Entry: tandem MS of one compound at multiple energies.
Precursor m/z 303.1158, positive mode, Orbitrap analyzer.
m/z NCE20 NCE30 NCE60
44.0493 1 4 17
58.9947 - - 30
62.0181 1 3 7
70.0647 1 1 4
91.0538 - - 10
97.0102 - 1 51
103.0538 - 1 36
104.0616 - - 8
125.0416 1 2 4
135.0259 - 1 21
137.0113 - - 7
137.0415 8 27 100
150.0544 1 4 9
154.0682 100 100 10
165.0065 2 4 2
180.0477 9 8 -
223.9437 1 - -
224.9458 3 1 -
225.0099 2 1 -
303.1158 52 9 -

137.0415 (C8H9S+) becomes the base peak at high energy, while 154.0682 (C8H12NS+) holds that role at low energy.
Name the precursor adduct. [M+H]+
Propose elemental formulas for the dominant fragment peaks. 154.0682 C8H12NS+, 137.0415 C8H9S+, 135.0259 C8H7S+, 97.0102 C5H5S+, 91.0538 C7H7+, 44.0493 C2H6N+
Formula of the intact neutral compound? C16H18N2O2S
What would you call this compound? N-(3-methoxyphenyl)-3-(thiophen-2-yl)pyrrolidine-1-carboxamide
Proposed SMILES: COc1cccc(NC(=O)N2CCC(c3cccs3)C2)c1
